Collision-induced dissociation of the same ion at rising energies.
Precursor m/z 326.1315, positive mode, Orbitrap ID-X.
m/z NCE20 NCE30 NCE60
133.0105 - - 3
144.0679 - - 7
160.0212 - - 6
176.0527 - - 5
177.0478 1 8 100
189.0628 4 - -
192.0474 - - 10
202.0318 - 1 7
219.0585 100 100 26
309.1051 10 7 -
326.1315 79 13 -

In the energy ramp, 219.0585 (C11H11N2OS+) starts as the base peak and 177.0478 (C9H9N2S+) ends as it.
Q: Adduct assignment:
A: [M+H]+
Q: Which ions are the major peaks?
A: 219.0585 C11H11N2OS+; 177.0478 C9H9N2S+
Q: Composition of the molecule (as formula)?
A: C18H19N3OS
Q: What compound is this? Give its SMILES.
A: Cc1ccc(NCc2nc3sc4c(c3c(=O)[nH]2)CCCC4)cc1
Q: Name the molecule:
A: 2-(4-toluidinomethyl)-5,6,7,8-tetrahydro[1]benzothieno[2,3-d]pyrimidin-4-ol
